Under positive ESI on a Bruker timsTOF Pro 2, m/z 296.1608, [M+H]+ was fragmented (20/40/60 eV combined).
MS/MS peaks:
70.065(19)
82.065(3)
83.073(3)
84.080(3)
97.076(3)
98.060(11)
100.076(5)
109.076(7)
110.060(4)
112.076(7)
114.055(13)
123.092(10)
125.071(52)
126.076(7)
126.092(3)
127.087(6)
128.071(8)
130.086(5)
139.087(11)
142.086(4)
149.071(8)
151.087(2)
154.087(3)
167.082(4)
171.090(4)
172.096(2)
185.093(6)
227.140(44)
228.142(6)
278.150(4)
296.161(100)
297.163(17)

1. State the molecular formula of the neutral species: C14H21N3O4
2. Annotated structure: Cc1nn(C)c(C)c1OCC(=O)N1CCCC1CC(=O)O
